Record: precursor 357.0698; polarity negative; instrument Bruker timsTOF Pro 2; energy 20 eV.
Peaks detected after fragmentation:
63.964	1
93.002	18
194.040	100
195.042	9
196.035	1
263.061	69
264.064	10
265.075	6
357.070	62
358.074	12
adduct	[M-H]-
formula	C13H18N4O4S2
precursor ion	C13H17N4O4S2-
fragments	265.075 C11H13N4O2S-, 263.061 C11H11N4O2S-, 194.040 C8H8N3OS-, 93.002 C2H5O2S-
smiles	CCS(=O)(=O)N(C)CC(=O)N(C)Cc1nc2ccsc2c(=O)[nH]1
name	N-methyl-2-(N-methylethanesulfonamido)-N-({4-oxo-3H,4H-thieno[3,2-d]pyrimidin-2-yl}methyl)acetamide
